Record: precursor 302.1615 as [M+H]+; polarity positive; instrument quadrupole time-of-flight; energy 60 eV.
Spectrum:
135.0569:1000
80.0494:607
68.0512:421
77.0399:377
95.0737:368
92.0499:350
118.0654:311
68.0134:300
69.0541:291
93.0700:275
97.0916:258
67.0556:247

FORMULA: C15H19N5O2
SMILES: CC1(C2CCN(C(=O)c3cc(=O)[nH]c(C4CC4)n3)CC2)N=N1
